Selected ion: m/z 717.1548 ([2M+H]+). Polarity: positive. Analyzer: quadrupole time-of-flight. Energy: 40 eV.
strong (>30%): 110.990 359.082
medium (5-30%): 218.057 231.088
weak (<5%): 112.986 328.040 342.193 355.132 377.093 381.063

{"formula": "C16H14N4O4S", "fragments": "231.088 C11H11N4O2+, 218.057 C10H8N3O3+", "smiles": "CNC(=O)c1cccc(NC(=O)Cn2nc(-c3cccs3)oc2=O)c1"}
